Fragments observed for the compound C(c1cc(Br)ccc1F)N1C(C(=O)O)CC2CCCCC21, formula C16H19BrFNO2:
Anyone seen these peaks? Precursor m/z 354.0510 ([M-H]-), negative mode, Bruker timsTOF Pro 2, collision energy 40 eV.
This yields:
306.050;40 (C15H17BrNO-),210.937;3,196.963;2,
183.956;6,183.952;42,78.919;100 (Br-)
